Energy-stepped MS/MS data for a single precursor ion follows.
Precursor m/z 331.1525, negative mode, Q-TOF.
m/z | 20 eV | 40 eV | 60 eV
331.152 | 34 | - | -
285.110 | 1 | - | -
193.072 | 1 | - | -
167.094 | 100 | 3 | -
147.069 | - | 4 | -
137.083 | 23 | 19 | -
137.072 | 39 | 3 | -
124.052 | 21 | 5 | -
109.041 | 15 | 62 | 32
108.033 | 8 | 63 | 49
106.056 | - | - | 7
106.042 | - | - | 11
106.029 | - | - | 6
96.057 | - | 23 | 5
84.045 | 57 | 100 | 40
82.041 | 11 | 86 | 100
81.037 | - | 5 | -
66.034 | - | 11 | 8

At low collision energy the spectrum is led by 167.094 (C7H11N4O-); at high energy, 82.041 (C3H4N3-) takes over.
1. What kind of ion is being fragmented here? [M-H]-
2. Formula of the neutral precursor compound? C15H20N6O3
3. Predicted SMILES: CCOc1ncccc1NC(=O)N1CCOC(c2nncn2C)C1
4. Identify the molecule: N-(2-ethoxypyridin-3-yl)-2-(4-methyl-4H-1,2,4-triazol-3-yl)morpholine-4-carboxamide
